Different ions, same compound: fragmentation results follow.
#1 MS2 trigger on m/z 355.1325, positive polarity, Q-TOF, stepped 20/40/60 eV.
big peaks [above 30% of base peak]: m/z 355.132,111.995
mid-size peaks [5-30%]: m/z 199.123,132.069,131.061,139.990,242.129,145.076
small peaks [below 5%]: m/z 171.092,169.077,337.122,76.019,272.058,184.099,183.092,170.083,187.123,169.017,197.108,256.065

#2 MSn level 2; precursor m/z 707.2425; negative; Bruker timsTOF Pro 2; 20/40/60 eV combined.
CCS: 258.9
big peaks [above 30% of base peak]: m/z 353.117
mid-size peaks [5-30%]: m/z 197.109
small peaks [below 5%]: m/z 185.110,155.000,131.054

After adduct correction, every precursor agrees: 354.1252 from 355.1325 as [M+H]+, 354.1249 from 707.2425 as [2M-H]-.
FORMULA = C19H19ClN4O
FRAGMENTS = from the [M+H]+ precursor, 199.123 C13H15N2+; 139.990 C6H3ClNO+; 132.069 C8H8N2+; 131.061 C8H7N2+; 111.995 C5H3ClN+
NAME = 2-{[1-(5-chloropyridine-2-carbonyl)piperidin-4-yl]methyl}-1H-1,3-benzodiazole
SMILES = c12ccccc1[nH]c(CC1CCN(C(=O)c3ccc(Cl)cn3)CC1)n2
